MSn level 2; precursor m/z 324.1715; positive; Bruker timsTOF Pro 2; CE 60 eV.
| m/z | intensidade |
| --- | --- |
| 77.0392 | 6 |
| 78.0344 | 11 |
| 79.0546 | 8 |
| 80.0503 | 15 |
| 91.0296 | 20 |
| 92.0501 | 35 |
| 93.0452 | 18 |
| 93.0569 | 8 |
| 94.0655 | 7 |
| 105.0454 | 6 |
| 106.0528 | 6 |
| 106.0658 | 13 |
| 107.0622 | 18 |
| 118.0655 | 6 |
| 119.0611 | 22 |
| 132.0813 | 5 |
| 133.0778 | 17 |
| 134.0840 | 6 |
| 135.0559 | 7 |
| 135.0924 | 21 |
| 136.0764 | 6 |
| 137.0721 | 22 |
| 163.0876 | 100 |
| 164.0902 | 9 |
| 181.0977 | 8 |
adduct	[M+H]+
candidate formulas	C14H24F3N3S (-0.2 ppm), C19H21N3O2 (+2.6 ppm), C12H26N3O5P (+10.0 ppm); 29 CHNOPSFCl formulas within 10 ppm
formula	C19H21N3O2
precursor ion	C19H22N3O2+
fragments	163.0876 C9H11N2O+; 137.0721 C7H9N2O+; 135.0924 C8H11N2+; 119.0611 C7H7N2+; 107.0622 C6H7N2+; 93.0452 C5H5N2+; 92.0501 C6H6N+; 91.0296 C5H3N2+
smiles	O=C(c1cc(N2CCOCC2)ccn1)N1CCCc2ccccc21
